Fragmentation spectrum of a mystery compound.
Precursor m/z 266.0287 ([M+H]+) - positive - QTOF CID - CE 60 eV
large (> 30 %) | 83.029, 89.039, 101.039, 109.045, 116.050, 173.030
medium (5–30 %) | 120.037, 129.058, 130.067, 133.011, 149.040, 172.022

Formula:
C12H8FNO3S
Identify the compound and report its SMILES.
O=C(O)c1cnc(C=Cc2ccc(O)c(F)c2)s1
Identity:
2-[2-(3-fluoro-4-hydroxyphenyl)ethenyl]-1,3-thiazole-5-carboxylic acid
